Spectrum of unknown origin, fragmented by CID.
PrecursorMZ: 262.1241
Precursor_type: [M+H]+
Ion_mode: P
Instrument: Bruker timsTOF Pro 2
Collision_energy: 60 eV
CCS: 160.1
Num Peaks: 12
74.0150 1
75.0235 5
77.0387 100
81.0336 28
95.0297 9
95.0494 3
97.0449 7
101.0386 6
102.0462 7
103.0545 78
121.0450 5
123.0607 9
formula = C15H16FNO2
smiles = CC(NC(=O)CCc1ccco1)c1cccc(F)c1
